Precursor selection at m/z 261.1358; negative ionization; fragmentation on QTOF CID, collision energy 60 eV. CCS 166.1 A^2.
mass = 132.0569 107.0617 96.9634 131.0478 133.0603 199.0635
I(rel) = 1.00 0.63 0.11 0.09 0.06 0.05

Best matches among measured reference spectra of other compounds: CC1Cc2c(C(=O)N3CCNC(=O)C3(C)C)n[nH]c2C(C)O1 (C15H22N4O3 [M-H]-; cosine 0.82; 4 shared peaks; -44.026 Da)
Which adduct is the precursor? [M-H]-
State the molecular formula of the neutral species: C13H18N4O2
What's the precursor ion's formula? C13H17N4O2-
Write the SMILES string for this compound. CC1(C)C(=O)NCCN1C(=O)c1n[nH]c2c1CCC2
Substance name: 4-{1H,4H,5H,6H-cyclopenta[c]pyrazole-3-carbonyl}-3,3-dimethylpiperazin-2-one
